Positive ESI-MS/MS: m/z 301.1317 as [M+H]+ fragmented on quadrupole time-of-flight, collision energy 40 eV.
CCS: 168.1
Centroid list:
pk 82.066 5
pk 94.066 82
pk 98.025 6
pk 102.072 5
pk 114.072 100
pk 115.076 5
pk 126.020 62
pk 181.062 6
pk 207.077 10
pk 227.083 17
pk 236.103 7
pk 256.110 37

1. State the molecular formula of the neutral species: C12H17FN4O4
2. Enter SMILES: O(C)c1cc(C(=O)NCC2CC(F)CN2CC(N)=O)on1
